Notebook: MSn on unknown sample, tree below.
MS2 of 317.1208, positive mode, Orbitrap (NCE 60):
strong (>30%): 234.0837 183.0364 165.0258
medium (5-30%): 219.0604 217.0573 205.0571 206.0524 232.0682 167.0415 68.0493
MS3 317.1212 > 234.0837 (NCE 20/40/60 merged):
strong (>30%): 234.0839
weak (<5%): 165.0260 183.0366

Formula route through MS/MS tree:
C16H15F2N4O+ -(C4H5NO)-> C12H10F2N3+
Q: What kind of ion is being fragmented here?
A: [M+H]+
Q: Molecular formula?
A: C16H14F2N4O
Q: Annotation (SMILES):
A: N1(c2cnc3cc(F)c(F)cc3n2)CCCC1c1cc(C)on1
